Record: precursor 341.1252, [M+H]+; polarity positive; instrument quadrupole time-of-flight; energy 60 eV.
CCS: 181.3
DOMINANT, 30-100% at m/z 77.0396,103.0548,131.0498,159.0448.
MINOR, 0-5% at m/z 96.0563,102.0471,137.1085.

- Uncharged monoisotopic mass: 340.1172
- Candidate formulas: C17H16N4O4 (+2.3 ppm), C14H20N4O4S (-7.7 ppm), C16H19F2N2O2P (+7.9 ppm); 70 CHNOPSFCl formulas within 10 ppm
- Chemical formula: C17H16N4O4
- Precursor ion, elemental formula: C17H17N4O4+
- Which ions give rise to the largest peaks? 159.0448 C10H7O2+, 131.0498 C9H7O+, 103.0548 C8H7+, 102.0471 C8H6+, 77.0396 C6H5+
- Structurally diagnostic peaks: 77.0396 = phenyl
- Groups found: carboxylic acid, amide, benzene ring, furan
- Best-matching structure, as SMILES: Cc1cccc2c(C(=O)N3Cc4nnc(C)n4CC3C(=O)O)coc12
- Which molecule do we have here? 3-methyl-7-(7-methyl-1-benzofuran-3-carbonyl)-5H,6H,7H,8H-[1,2,4]triazolo[4,3-a]pyrazine-6-carboxylic acid
